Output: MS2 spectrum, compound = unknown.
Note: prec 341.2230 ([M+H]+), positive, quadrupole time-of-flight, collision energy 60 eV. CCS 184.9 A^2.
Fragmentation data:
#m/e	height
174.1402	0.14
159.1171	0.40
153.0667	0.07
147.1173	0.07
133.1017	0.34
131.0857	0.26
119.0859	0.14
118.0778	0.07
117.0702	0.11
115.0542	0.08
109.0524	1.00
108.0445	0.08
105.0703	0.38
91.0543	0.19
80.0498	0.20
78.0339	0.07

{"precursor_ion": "C21H29N2O2+", "diagnostic_ions": "91.0543 = benzyl/tropylium", "formula": "C21H28N2O2", "rdbe": "9", "smiles": "Cc1cc(C(C)(C)C)cc(C)c1CCNC(=O)c1ccn(C)c(=O)c1"}
